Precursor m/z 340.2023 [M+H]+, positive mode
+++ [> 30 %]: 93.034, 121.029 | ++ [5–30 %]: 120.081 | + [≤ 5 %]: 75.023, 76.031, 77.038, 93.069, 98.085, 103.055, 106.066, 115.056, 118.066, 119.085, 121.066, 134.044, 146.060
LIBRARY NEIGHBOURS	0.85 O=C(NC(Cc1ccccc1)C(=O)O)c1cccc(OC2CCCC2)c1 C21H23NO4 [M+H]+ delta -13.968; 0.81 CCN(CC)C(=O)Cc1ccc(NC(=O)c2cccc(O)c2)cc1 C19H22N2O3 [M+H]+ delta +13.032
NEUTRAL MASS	339.1947
FORMULA	C20H25N3O2
FRAGMENTS	121.029 C7H5O2+; 120.081 C8H10N+; 93.034 C6H5O+
RDBE	10
SMILES	CN1CCN(CCc2ccc(NC(=O)c3cccc(O)c3)cc2)CC1
INSTRUMENT	Bruker timsTOF Pro 2
COLLISION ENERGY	60 eV
CCS	185.0
